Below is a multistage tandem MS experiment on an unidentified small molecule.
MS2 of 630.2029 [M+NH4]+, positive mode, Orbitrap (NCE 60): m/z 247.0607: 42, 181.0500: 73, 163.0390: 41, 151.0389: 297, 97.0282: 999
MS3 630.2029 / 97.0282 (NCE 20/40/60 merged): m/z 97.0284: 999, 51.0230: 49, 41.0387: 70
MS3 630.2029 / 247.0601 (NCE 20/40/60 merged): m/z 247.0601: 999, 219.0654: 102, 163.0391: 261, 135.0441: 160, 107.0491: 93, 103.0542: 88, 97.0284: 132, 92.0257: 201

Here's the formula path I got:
C27H36NO16+, minus C22H31NO14 gives C5H5O2+
C27H36NO16+, minus C14H25NO11 gives C13H11O5+
What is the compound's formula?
C27H32O16
Molecule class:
Tannins / Hydrolyzable tannins
Assigned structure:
COc1cc(C(=O)OCC2(O)COC(OC3C(Oc4ccc(C(=O)O)cc4OC)OC(CO)C(O)C3O)C2O)ccc1O
